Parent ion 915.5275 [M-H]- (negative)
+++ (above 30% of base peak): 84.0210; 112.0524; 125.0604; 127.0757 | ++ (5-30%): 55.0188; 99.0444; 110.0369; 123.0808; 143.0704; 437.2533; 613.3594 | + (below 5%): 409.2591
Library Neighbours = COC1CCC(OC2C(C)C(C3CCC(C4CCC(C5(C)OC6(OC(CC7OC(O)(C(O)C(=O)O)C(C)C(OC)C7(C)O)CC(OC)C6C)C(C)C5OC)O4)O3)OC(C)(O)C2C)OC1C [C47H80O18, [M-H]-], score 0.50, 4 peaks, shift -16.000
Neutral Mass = 916.5396
Formula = C47H80O17
Fragments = 613.3594 C32H53O11-, 127.0757 C7H11O2-, 125.0604 C7H9O2-, 123.0808 C8H11O-, 112.0524 C6H8O2-, 99.0444 C5H7O2-, 84.0210 C4H4O2-, 55.0188 C3H3O-
Class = Organic oxygen compounds > Organooxygen compounds
Smiles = COC1CC(OC2CC(C3OC(C)(O)C(C)CC3C)OC2C2(C)CCC(C3(C)CCC4(CC(O)C(C)C(C(C)C5OC(O)(CC(=O)O)C(C)C(OC)C5OC)O4)O3)O2)OC(C)C1OC
Name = Maduramicin
Instrument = Orbitrap ID-X, MSn scans merged into one pseudo-MS2
Collision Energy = stepped or merged NCE 15/20/40/60
